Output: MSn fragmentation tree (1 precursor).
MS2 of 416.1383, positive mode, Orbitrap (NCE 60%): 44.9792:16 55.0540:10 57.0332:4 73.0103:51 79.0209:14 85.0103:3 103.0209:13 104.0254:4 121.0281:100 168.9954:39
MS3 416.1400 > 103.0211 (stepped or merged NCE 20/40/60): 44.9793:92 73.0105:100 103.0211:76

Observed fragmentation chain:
C19H22N5O4S+ -(C15H15N5O3)-> C4H7OS+
Which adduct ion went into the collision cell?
[M+H]+
Formula:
C19H21N5O4S
Can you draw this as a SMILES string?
S(=O)(=O)(CC1CC1)c1ccc(C(=O)Nc2[nH]nc(N3CCOCC3)c2C#N)cc1
